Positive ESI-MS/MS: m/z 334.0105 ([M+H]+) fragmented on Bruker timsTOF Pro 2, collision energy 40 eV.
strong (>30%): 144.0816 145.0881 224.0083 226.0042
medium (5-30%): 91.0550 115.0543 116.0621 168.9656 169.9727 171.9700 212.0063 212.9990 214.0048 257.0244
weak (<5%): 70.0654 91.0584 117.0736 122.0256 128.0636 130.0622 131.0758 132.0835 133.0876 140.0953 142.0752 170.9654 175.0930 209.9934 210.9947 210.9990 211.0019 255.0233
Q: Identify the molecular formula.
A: C12H16BrNO3S
Q: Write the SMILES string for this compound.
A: c1(Br)ccc(C2OCCN(S(C)(=O)=O)C2C)cc1
